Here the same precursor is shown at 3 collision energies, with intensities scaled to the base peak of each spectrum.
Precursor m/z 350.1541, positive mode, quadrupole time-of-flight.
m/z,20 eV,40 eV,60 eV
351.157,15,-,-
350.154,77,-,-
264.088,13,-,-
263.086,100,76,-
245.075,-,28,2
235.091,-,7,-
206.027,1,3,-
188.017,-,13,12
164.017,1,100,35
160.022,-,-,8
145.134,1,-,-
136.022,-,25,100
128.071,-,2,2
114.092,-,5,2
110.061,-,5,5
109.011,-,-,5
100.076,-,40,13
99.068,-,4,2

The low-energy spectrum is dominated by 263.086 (C13H15N2O2S+), the high-energy spectrum by 136.022 (C7H6NS+).
Adduct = [M+H]+
Formula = C17H23N3O3S
Smiles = CN(CCN1CCOCC1)C(=O)CC1Sc2ccccc2NC1=O
